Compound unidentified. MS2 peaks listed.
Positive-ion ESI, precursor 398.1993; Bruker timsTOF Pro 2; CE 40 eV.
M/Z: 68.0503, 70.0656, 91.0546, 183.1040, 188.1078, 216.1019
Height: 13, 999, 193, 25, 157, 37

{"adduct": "[M+H]+", "neutral_mass": "397.1914", "precursor_ion": "C21H25FN5O2+", "diagnostic_ions": "91.0546 = benzyl/tropylium; 70.0656 = pyrrolinium (proline/pyrrolidine immonium)", "formula": "C21H24FN5O2", "smiles": "O=C(C1CCCN1C(=O)Cc1ccccc1)N1CCN(c2ncc(F)cn2)CC1"}
